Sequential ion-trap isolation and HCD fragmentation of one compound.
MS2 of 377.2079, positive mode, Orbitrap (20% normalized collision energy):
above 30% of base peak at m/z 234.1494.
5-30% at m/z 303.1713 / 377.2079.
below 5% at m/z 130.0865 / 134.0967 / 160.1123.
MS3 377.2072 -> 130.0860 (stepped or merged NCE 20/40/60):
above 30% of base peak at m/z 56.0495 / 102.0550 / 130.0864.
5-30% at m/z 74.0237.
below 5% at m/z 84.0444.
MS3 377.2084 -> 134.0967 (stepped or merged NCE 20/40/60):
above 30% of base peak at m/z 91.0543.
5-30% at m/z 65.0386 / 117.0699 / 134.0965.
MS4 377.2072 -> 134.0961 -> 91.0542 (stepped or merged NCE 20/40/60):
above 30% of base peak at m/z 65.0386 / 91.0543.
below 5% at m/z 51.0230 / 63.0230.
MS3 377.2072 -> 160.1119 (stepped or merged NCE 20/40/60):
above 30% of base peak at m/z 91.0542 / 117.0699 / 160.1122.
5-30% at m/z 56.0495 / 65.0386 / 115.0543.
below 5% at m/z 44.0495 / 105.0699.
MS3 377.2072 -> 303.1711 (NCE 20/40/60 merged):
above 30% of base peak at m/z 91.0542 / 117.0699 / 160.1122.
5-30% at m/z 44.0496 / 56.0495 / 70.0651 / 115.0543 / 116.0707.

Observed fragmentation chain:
C20H29N2O5+ -(C14H17NO3)-> C6H12NO2+
C20H29N2O5+ -(C11H17NO5)-> C9H12N+ -(C2H5N)-> C7H7+
C20H29N2O5+ -(C9H15NO5)-> C11H14N+
C20H29N2O5+ -(C3H6O2)-> C17H23N2O3+
1. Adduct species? [M+H]+
2. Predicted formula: C20H28N2O5
3. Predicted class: Organic acids and derivatives > Carboxylic acids and derivatives > Amino acids, peptides, and analogues
4. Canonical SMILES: CCOC(=O)C(CCc1ccccc1)NC(C)C(=O)N1CCCC1C(=O)O
5. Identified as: enalapril
